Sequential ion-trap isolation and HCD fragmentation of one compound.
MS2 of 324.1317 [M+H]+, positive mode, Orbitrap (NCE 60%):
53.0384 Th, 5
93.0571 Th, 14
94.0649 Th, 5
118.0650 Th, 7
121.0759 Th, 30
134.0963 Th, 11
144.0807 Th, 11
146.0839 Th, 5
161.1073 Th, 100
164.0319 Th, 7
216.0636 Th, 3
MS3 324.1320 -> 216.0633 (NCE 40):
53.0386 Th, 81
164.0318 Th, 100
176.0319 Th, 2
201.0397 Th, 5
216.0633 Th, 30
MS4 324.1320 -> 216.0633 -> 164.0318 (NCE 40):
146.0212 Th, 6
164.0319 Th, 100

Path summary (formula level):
C16H17F3N3O+ -(C6H8N2)-> C10H9F3NO+ -(C4H4)-> C6H5F3NO+
From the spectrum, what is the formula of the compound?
C16H16F3N3O
Which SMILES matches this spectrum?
Cc1cc(N2CCC(Oc3ccc(C(F)(F)F)cn3)C2)ccn1
